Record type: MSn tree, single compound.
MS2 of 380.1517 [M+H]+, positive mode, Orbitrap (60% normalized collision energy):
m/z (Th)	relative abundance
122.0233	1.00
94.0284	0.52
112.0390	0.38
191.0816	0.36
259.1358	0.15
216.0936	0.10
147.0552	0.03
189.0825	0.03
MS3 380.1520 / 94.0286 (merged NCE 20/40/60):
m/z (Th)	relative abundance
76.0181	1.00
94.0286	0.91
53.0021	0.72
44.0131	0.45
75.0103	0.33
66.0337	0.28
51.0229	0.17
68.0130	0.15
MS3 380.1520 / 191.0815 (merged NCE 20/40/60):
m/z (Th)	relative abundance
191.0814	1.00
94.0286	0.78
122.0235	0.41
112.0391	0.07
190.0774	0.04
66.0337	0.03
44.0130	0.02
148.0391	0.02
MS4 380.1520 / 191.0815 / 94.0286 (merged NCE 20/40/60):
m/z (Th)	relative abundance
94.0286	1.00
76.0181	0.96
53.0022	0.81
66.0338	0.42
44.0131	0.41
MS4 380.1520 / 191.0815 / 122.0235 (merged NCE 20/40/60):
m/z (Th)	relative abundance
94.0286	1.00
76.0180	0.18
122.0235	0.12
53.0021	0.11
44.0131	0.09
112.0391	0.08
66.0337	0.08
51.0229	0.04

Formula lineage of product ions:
C20H19FN5O2+, minus C15H15FN4O gives C5H4NO+
C20H19FN5O2+, minus C10H8FN3 gives C10H11N2O2+, minus C5H7NO gives C5H4NO+
C20H19FN5O2+, minus C10H8FN3 gives C10H11N2O2+, minus C4H7N gives C6H4NO2+
Molecular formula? C20H18FN5O2. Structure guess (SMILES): O=C(c1cncc(O)c1)N1CCN(c2ncnc(-c3ccccc3)c2F)CC1.
